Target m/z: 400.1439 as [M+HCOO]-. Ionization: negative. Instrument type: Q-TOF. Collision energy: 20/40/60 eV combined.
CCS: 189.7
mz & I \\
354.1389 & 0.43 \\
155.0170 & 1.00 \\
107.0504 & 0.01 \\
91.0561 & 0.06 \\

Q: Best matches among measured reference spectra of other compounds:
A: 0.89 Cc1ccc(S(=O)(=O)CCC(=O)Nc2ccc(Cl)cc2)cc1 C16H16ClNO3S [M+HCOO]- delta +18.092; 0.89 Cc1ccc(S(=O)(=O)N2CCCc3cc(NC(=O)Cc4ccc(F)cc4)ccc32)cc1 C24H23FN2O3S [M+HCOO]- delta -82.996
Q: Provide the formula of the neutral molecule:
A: C17H25NO5S
Q: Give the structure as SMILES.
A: Cc1ccc(S(=O)(=O)CCC(=O)NCC2(CO)CCOCC2)cc1
Q: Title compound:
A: N-{[4-(hydroxymethyl)oxan-4-yl]methyl}-3-(4-methylbenzenesulfonyl)propanamide
